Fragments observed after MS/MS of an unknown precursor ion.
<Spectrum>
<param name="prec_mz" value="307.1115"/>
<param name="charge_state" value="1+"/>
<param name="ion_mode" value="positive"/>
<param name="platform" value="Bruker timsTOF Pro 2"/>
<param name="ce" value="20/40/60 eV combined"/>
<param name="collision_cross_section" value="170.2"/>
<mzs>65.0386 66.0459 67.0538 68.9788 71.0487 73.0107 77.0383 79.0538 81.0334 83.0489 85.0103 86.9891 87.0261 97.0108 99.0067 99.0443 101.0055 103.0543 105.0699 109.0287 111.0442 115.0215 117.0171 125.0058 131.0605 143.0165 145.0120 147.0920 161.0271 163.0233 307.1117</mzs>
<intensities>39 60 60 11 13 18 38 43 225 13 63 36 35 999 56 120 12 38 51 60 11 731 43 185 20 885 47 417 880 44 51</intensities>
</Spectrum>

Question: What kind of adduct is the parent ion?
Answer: [M+H]+
Question: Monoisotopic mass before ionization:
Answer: 306.1038
Question: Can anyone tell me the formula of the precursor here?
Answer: C15H19N2O3S+
Question: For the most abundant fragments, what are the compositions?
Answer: 147.0920 C9H11N2+, 115.0215 C5H7OS+, 105.0699 C8H9+, 97.0108 C5H5S+, 85.0103 C4H5S+, 79.0538 C6H7+, 67.0538 C5H7+, 66.0459 C5H6+
Question: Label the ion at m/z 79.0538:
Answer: C6H7+
Question: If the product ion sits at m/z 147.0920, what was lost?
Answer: C6H8O3S
Question: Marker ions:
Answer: 77.0383 = phenyl
Question: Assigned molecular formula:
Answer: C15H18N2O3S
Question: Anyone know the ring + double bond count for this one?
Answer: 8
Question: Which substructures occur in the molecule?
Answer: benzene ring
Question: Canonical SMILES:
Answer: CCc1ccc(-c2noc(CC3CCCS3(=O)=O)n2)cc1
